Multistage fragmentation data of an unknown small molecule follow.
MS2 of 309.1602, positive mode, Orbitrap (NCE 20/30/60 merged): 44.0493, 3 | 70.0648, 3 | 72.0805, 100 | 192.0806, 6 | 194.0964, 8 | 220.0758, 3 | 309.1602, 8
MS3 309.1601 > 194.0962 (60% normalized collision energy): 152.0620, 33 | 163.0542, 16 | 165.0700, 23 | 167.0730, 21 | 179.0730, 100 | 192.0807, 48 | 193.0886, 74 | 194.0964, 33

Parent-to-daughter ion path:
C19H21N2O2+ -(C5H9NO2)-> C14H12N+
adduct: [M+H]+
formula: C19H20N2O2
smiles: CN(C)CCOC(=O)C1c2ccccc2C=Cc2ncccc21
